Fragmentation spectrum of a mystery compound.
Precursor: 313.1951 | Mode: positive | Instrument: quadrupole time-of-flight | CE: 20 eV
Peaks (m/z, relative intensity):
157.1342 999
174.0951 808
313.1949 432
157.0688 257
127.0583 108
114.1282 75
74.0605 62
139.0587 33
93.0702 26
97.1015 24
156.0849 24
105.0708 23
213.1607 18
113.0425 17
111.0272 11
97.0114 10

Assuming [M+H]+, subtracting the adduct gives 313.1951 - 1.0073 = 312.1878 Da for the neutral.
Exam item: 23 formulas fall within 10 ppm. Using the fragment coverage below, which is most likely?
C13H29FN2O3S -1.5 ppm, 79%
C16H28N2O2S +2.2 ppm, 100%
C11H23F3N6O -2.3 ppm, 46%
C9H25FN8OS +7.1 ppm, 96%
C16H25FN2O3 +9.3 ppm, 49%
Top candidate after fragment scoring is C16H28N2O2S at +2.2 ppm with RDBE 4.
Annotated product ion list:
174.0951 C8H16NOS+, loss of C8H13NO
157.1342 C8H17N2O+, loss of C8H12OS
157.0688 C8H13OS+, loss of C8H16N2O
127.0583 C7H11S+, loss of C9H18N2O2
114.1282 C7H16N+, loss of C9H13NO2S
Annotation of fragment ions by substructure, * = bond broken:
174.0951 *NC1CCOC2(CCSC2)C1
157.1342 *NC(=O)NCC1(CC)CCC1
157.0688 *C1CCOC2(CCSC2)C1
114.1282 *NCC1(CC)CCC1
Annotation: CCC1(CNC(=O)NC2CCOC3(CCSC3)C2)CCC1, C16H28N2O2S
